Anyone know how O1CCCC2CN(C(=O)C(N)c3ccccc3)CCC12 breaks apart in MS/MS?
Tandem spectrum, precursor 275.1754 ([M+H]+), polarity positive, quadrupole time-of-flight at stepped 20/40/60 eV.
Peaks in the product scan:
tall (above 30% of base peak) | 91.0544	106.0655	230.1546
medium (5-30%) | 79.0546	120.0810	140.1075	142.1231	275.1753
CCS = 165.8
